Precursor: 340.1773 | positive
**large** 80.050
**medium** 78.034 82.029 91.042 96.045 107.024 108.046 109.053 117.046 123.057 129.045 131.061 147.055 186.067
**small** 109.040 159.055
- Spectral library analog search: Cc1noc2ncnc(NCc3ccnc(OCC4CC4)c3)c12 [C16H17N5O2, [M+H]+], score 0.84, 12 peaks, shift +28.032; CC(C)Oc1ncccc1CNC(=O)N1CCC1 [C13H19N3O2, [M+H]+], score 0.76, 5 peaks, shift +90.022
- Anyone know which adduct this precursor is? [M+H]+
- Formula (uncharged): C18H21N5O2
- Write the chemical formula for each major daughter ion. 147.055 C8H7N2O+; 131.061 C8H7N2+; 123.057 C6H7N2O+; 109.053 C4H5N4+; 108.046 C6H6NO+; 91.042 C6H5N+; 80.050 C5H6N+; 78.034 C5H4N+
- Candidate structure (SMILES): Cc1noc2ncnc(NCc3ccnc(OC4CCCCC4)c3)c12
- MS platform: Bruker timsTOF Pro 2
- Which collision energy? 60 eV
- Collision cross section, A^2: 185.0
